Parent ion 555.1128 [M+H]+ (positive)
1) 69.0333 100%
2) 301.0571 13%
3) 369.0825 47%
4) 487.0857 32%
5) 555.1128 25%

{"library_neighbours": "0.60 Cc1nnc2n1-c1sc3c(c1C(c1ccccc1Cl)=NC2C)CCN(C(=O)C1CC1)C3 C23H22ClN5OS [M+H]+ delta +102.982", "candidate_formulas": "C22H27N4O7PS2 (-0.6 ppm), C22H16F2N10O4S (+1.9 ppm), C22H24FN4O8PS (+3.4 ppm), C15H20ClFN10O10 (+3.4 ppm), C27H18F4N4O3S (+3.5 ppm); 399 CHNOPSFCl formulas within 5 ppm", "formula": "C27H18F4N4O3S", "precursor_ion": "C27H19F4N4O3S+", "groups": "amide, nitrile, benzene ring, thiazole, trifluoromethyl, aryl fluoride", "smiles": "N#Cc1c(Oc2ccc(F)c(NC(=O)Cc3cccc(C(F)(F)F)c3)c2)ccc2nc(NC(=O)C3CC3)sc12", "instrument": "Orbitrap ID-X", "collision_energy": "NCE 20"}
